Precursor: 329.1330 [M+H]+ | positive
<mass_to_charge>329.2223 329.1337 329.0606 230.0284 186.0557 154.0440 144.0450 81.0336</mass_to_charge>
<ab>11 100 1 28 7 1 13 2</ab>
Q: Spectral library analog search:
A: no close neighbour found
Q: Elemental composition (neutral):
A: C18H20N2O2S
Q: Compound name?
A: N-{3-[(4-methylpiperidin-1-yl)carbonyl]phenyl}thiophene-2-carboxamide
Q: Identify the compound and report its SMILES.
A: CC1CCN(C(=O)c2cccc(NC(=O)c3cccs3)c2)CC1
Q: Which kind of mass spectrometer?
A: Orbitrap ID-X
Q: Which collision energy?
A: 20% (normalized)
